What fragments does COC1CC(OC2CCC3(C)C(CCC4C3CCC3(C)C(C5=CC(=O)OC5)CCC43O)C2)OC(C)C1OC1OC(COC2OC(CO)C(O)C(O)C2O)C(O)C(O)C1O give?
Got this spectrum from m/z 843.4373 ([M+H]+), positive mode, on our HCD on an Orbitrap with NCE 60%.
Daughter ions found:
85.0282, int 100 "C4H5O2+"
69.0332, int 55 "C4H5O+"
95.0489, int 54 "C6H7O+"
97.0281, int 39 "C5H5O2+"
67.0541, int 28 "C5H7+"
113.0596, int 24 "C6H9O2+"
